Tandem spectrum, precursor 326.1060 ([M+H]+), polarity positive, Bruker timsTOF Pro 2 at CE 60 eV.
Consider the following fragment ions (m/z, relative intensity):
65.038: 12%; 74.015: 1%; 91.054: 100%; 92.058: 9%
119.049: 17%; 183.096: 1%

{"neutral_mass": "325.0982", "precursor_ion": "C18H17ClN3O+", "fragments": "119.049 C8H7O+, 91.054 C7H7+", "formula": "C18H16ClN3O", "rdbe": "12", "groups": "amide; benzene ring; pyrazole; aryl chloride", "smiles": "Cc1ccccc1C(=O)Nc1cnn(-c2ccc(Cl)cc2)c1C"}
